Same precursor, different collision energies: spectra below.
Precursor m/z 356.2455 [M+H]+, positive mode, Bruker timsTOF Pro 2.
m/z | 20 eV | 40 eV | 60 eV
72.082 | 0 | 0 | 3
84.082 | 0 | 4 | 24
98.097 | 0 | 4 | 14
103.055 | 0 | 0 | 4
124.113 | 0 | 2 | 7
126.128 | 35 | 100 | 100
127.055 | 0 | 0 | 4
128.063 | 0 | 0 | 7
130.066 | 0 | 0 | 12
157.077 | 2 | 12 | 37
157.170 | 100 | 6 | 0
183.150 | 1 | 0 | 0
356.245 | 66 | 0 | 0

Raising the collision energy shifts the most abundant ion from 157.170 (C9H21N2+) to 126.128 (C8H16N+).
Fragments: 157.170 C9H21N2+, 157.077 C10H9N2+, 126.128 C8H16N+, 98.097 C6H12N+, 84.082 C5H10N+
Formula: C20H29N5O
Smiles: c1(-n2cccn2)ccc(CNC(=O)N(C)C2CCN(CCC)CC2)cc1
